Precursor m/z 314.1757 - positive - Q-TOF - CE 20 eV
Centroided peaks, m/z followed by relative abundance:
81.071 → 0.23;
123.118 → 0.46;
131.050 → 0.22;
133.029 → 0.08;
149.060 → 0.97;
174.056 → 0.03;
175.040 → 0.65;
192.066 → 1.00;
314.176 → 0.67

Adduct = [M+H]+
Formula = C19H23NO3
Groups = lactone; amide; benzene ring
Smiles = C(C(=O)NC(C)C1CC2CCC1C2)C1OC(=O)c2ccccc21
